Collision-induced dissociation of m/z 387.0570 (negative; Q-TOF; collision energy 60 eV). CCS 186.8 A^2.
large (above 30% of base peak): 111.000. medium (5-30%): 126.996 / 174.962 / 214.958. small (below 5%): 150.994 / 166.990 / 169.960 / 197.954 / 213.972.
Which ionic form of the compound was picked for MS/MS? [M-H]-
Product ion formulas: 174.962 C6H4ClO2S-; 111.000 C6H4Cl-
Loss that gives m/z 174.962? C13H12N2O
Candidate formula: C19H17ClN2O3S
Rings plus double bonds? 12
Which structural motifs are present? sulfone; benzene ring; aryl chloride
Structure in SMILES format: O=S(=O)(Cc1nc(C2CCCc3ccccc32)no1)c1ccc(Cl)cc1
